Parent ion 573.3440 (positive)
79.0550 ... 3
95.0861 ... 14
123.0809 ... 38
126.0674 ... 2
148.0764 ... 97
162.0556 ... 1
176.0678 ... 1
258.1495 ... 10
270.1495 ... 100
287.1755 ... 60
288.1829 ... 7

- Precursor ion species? [2M+H]+
- Neutral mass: 286.1681
- What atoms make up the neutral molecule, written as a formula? C17H22N2O2
- State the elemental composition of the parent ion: C34H45N4O4+
- What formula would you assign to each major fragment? 287.1755 C17H23N2O2+, 270.1495 C17H20NO2+, 148.0764 C9H10NO+, 123.0809 C8H11O+, 95.0861 C7H11+
- 2D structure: NCc1ccc2c(c1)OCCN2C(=O)C1C2CCCCC21
- Instrument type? Bruker timsTOF Pro 2
- CE: stepped 20/40/60 eV
- Collision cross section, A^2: 241.5
